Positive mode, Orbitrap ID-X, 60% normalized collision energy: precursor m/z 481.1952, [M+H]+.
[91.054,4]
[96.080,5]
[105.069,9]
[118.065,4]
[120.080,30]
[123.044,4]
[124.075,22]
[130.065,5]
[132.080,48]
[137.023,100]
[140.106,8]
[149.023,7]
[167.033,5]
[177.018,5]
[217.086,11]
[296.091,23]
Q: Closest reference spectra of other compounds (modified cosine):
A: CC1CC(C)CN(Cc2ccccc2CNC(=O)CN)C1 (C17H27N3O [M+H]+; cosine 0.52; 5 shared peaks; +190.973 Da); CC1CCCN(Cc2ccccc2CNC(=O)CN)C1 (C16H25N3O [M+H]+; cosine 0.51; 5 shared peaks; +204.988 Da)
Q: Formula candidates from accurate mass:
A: C21H34ClF5O2S (-1.9 ppm), C26H28N2O7 (-3.6 ppm), C20H36Cl2F2O6 (+4.6 ppm); 145 CHNOPSFCl formulas within 5 ppm
Q: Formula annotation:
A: C26H28N2O7
Q: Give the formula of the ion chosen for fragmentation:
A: C26H29N2O7+
Q: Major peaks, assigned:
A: 137.023 C7H5O3+; 132.080 C9H10N+; 120.080 C8H10N+
Q: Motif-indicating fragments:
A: 120.080 = phenylalanine immonium
Q: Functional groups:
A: carboxylic acid; amide; ketone; benzene ring; piperidine
Q: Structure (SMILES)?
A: C12(CCN(C(C)=O)CC1)CC(=O)c1ccc(OCC(=O)NC(Cc3ccccc3)C(=O)O)cc1O2
